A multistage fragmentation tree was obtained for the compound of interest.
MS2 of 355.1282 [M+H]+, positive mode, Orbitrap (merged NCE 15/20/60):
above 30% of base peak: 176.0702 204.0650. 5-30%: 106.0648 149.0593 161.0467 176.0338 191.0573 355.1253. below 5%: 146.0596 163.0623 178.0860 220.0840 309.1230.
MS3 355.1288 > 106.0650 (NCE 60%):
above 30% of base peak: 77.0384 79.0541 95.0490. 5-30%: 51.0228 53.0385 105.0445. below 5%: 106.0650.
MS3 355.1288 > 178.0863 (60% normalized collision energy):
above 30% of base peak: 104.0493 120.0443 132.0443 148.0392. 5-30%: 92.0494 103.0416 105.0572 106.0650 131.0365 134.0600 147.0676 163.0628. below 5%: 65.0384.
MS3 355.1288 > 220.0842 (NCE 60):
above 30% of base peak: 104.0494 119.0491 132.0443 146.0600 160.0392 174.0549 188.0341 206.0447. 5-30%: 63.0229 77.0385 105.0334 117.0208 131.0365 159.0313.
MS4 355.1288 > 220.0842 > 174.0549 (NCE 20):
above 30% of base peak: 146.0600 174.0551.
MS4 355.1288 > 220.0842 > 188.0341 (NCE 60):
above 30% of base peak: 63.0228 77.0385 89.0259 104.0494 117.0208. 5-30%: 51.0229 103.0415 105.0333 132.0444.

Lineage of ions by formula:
C19H19N2O5+ -(C12H11NO5)-> C7H8N+
C19H19N2O5+ -(C9H7NO3)-> C10H12NO2+
C19H19N2O5+ -(C8H7O2)-> C11H12N2O3+ -(CH4NO)-> C10H8NO2+
C19H19N2O5+ -(C8H7O2)-> C11H12N2O3+ -(CH6N)-> C10H6NO3+
1. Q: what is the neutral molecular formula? C19H18N2O5
2. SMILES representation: COc1ccc(OC)c2[nH]c(C(=O)NC(C(=O)O)c3ccccc3)cc12
